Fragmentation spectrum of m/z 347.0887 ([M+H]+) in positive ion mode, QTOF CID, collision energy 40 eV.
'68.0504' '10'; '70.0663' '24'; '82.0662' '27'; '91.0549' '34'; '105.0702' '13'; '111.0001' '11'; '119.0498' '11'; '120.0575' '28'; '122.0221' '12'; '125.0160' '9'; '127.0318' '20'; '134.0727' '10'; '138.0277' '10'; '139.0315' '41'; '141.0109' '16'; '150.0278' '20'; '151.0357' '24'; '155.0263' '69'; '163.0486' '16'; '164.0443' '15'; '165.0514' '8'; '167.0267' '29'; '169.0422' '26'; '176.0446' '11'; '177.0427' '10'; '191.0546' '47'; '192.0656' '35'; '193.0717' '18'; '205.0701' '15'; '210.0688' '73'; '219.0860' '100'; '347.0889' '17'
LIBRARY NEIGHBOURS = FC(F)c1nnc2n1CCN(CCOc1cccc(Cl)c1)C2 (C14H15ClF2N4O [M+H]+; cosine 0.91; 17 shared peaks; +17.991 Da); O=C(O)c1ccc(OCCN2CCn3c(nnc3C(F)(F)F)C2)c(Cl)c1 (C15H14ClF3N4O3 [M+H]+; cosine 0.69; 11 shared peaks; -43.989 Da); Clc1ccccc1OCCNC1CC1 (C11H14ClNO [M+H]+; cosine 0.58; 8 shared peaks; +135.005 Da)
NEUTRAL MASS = 346.0808
FORMULA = C14H14ClF3N4O
FRAGMENTS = 219.0860 C8H10F3N4+, 210.0688 C11H13ClNO+, 155.0263 C8H8ClO+
NAME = 7-[2-(3-chlorophenoxy)ethyl]-3-(trifluoromethyl)-5H,6H,7H,8H-[1,2,4]triazolo[4,3-a]pyrazine
SMILES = FC(F)(F)c1nnc2n1CCN(CCOc1cccc(Cl)c1)C2
